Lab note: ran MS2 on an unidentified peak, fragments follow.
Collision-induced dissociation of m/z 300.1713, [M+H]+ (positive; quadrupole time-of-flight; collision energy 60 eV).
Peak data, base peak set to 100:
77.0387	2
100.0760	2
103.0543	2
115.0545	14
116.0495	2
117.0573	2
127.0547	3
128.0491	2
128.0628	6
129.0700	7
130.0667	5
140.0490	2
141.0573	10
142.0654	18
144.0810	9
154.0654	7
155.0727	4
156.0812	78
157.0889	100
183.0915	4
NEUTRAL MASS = 299.1634
PRECURSOR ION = C17H22N3O2+
FRAGMENTS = 157.0889 C11H11N+; 156.0812 C11H10N+; 144.0810 C10H10N+; 142.0654 C10H8N+; 141.0573 C10H7N+
DIAGNOSTIC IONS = 100.0760 = methylene-morpholinium
FORMULA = C17H21N3O2
RDBE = 9
GROUPS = amide, tertiary amine, benzene ring, pyridine, morpholine
SMILES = C1(C)OCCN(Cc2ccc3nc(C)ccc3c2)C1C(N)=O
